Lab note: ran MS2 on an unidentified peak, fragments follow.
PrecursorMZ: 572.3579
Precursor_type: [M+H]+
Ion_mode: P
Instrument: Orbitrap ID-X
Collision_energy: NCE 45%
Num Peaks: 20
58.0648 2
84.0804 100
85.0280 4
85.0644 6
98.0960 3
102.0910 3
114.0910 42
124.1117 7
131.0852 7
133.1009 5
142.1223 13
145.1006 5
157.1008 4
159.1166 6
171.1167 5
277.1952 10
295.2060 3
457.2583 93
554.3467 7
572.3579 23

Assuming [M+H]+, what neutral mass results? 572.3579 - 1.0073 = 571.3506 Da.
Exam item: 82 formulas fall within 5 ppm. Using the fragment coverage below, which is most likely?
C33H49NO7 -0.5 ppm, 100%
C29H45F4N5O2 -0.6 ppm, 100%
C28H46N9O2P -1.0 ppm, 100%
C34H53NO2S2 -2.0 ppm, 100%
Equal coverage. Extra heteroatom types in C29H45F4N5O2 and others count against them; C33H49NO7 stands (-0.5 ppm, RDBE 10).
Assigned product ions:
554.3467 C33H48NO6+, loss of water (H2O)
457.2583 C27H37O6+, loss of C6H13NO
277.1952 C21H25+, loss of C12H25NO7
159.1166 C12H15+, loss of C21H35NO7
142.1223 C8H16NO+, loss of C25H34O6
131.0852 C10H11+, loss of C23H39NO7
124.1117 C8H14N+, loss of C25H36O7
114.0910 C6H12NO+, loss of C27H38O6
84.0804 C5H10N+, loss of C28H40O7; tetrahydropyridinium (piperidine type)
Putative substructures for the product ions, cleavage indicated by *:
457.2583 *C(C)c1ccc2c(c1C)CC1C2CC=C2CC(OC3OC(CO)C(O)C(O)C3O)CCC21C
277.1952 *C1CCC2(C)C(=CCC3c4ccc(C(*)C)c(C)c4CC32)C1
142.1223 *C(C)C1NCC(C)CC1O
124.1117 *C(C)C1NCC(C)CC1*
Thus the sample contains Veratrosine (C33H49NO7), drawn as Cc1c(C(C)C2NCC(C)CC2O)ccc2c1CC1C2CC=C2CC(OC3OC(CO)C(O)C(O)C3O)CCC21C.
Compound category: Benzenoids > Fluorenes
Family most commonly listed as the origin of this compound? Melanthiaceae
